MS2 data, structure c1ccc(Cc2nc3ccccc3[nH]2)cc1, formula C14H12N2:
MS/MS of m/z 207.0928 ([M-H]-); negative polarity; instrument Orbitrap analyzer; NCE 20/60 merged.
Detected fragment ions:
130.0530 (88, C8H6N2-), 205.0762 (100), 206.0840 (91), 207.0921 (999, C14H11N2-)
